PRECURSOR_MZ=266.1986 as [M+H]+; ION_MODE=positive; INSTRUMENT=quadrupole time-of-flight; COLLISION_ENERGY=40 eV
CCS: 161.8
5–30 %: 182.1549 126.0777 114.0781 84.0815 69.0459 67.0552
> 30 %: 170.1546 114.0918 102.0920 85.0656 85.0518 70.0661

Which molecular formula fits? C13H23N5O. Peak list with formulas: 170.1546 C10H20NO+, 102.0920 C5H12NO+, 85.0656 C5H9O+. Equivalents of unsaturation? 5. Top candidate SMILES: Cn1nnc(CN(CC2CCCO2)C2CCCC2)n1.
